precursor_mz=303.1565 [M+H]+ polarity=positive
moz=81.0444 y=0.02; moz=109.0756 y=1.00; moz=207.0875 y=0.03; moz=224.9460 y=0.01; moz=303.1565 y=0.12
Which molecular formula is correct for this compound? C14H18N6O2
Give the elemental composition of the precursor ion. C14H19N6O2+
Exercise: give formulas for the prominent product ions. 207.0875 C9H11N4O2+; 109.0756 C6H9N2+
Proposed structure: CCn1nccc1CN(CCO)c1ncnc2onc(C)c12
Instrument: Orbitrap ID-X
Collision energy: NCE 20%
